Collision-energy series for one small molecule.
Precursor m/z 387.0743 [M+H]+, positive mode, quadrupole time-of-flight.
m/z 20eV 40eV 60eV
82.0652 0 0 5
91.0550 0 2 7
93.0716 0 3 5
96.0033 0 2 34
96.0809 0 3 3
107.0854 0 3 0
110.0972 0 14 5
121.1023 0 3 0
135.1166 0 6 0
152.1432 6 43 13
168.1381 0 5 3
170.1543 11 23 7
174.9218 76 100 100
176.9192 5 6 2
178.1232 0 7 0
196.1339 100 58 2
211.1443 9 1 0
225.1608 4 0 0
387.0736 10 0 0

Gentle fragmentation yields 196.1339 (C11H18NO2+) as the main ion, while stronger fragmentation makes 174.9218 (C5H4BrS+) the main ion.
Fragments: 196.1339 C11H18NO2+, 174.9218 C5H4BrS+, 170.1543 C10H20NO+, 152.1432 C10H18N+, 110.0972 C7H12N+, 96.0033 C5H4S+
Formula: C16H23BrN2O2S
Smiles: O=C(NCc1ccc(Br)s1)N1CCC(C2CCCCO2)CC1
